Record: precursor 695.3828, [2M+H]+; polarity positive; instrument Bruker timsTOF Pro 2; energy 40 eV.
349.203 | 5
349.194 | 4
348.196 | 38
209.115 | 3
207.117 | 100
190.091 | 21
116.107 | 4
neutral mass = 347.1879
formula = C15H29N3O4S
precursor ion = C30H59N6O8S2+
fragments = 190.091 C8H16NO2S+, 116.107 C6H14NO+
smiles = CCC1CN(S(C)(=O)=O)CCC1NC(=O)NC1CCC(O)CC1
name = 3-(3-ethyl-1-methanesulfonylpiperidin-4-yl)-1-[(1r,4r)-4-hydroxycyclohexyl]urea
